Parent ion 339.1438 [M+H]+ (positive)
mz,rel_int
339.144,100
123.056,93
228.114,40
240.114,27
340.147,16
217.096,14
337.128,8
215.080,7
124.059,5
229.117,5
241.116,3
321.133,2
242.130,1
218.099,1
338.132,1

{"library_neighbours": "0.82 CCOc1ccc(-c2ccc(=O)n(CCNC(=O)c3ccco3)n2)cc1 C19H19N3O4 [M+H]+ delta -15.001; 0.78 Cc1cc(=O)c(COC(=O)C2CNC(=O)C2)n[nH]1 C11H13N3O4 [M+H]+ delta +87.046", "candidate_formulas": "C13H27ClN4S2 (-0.1 ppm), C16H17F3N4O (+3.2 ppm), C15H28Cl2N2S (+4.4 ppm), C11H24ClN6O2P (-6.4 ppm), C9H14F4N10 (+7.7 ppm); 55 CHNOPSFCl formulas within 10 ppm", "formula": "C16H17F3N4O", "fragments": "240.114 C14H14N3O+; 228.114 C13H14N3O+; 217.096 C10H12F3N2+; 215.080 C10H10F3N2+; 123.056 C6H7N2O+", "rdbe": "9", "smiles": "CCc1cc(C(=O)Nc2cccc3c2CN(CC(F)(F)F)C3)[nH]n1", "instrument": "Bruker timsTOF Pro 2", "collision_energy": "20 eV", "ccs": "180.0"}
